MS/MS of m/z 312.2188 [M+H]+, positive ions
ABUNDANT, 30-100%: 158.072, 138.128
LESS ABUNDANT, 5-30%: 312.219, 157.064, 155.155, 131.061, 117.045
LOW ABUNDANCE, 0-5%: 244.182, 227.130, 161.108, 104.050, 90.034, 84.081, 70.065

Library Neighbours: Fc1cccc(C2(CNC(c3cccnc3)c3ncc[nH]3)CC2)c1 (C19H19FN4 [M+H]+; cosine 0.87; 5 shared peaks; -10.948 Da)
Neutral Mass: 311.2110
Formula: C18H25N5
Smiles: c1cncc(C(NC2CC(N3CCCCC3)C2)c2ncc[nH]2)c1
Instrument: Bruker timsTOF Pro 2
Collision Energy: 20/40/60 eV combined
Ccs: 184.3
